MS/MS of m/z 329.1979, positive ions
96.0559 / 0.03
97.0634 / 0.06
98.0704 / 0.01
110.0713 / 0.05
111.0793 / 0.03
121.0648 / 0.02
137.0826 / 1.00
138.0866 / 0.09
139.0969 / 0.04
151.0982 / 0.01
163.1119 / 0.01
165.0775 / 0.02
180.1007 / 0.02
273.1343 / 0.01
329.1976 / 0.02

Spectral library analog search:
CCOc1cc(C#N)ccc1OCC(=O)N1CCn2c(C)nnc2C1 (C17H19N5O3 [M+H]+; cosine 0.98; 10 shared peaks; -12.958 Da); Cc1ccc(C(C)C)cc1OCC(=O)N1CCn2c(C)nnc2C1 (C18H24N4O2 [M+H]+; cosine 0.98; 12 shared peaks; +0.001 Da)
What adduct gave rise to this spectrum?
[M+H]+
Formulas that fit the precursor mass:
C18H24N4O2 (+2.1 ppm), C13H24F4N4O (+6.1 ppm), C15H30F2O3S (+6.9 ppm), C13H22F2N8 (-8.9 ppm), C16H23F3N4 (+9.6 ppm); 29 CHNOPSFCl formulas within 10 ppm
Composition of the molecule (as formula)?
C18H24N4O2
What's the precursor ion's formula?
C18H25N4O2+
Which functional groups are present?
amide; benzene ring
Output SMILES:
O(CC(=O)N1CCn2c(C)nnc2C1)c1ccccc1C(C)CC
MS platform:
Bruker timsTOF Pro 2
Energy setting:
40 eV
CCS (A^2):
175.9
